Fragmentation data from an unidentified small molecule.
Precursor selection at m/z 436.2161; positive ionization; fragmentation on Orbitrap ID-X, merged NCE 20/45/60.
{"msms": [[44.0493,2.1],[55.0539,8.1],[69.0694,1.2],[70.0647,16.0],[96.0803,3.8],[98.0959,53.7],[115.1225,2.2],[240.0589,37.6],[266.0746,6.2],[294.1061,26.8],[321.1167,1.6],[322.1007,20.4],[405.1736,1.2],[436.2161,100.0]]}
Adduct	[M+H]+
Formula	C24H29N5OS
Groups	amide, tertiary amine, benzene ring, pyridine, piperidine, thiazole
Name	N-(1-METHYLPIPERIDIN-4-YL)-1-{5-PHENYL-[1,3]THIAZOLO[5,4-B]PYRIDIN-2-YL}PIPERIDINE-4-CARBOXAMIDE
Smiles	C(=O)(NC1CCN(C)CC1)C1CCN(c2nc3ccc(-c4ccccc4)nc3s2)CC1
